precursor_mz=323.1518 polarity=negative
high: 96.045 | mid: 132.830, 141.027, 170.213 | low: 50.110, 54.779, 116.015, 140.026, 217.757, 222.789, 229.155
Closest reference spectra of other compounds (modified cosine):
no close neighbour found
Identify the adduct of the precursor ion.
[M-H]-
Monoisotopic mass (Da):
324.1586
Give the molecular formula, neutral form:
C18H20N4O2
Label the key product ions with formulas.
96.045 C5H6NO-
Going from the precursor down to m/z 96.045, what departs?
C13H13N3O
RDB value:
11
Assigned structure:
CCn1nccc1C1OCCC1C(=O)NCc1cccc(C#N)c1
Identify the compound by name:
(2R,3R)-N-[(3-cyanophenyl)methyl]-2-(1-ethyl-1H-pyrazol-5-yl)oxolane-3-carboxamide
MS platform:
Bruker timsTOF Pro 2
Collision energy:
60 eV
Collision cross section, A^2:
189.7
